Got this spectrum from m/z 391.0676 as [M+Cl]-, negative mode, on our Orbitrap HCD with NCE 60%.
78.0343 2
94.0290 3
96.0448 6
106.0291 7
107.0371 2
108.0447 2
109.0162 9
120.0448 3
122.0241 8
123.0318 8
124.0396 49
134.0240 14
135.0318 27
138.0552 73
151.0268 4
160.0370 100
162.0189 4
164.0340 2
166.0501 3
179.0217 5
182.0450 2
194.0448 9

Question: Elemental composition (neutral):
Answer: C16H15F3N2O4
Question: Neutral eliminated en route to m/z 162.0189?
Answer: C8H11ClF3NO
Question: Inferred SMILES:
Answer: N(C(=O)Cn1cc(OC)c(=O)cc1CO)c1cccc(C(F)(F)F)c1
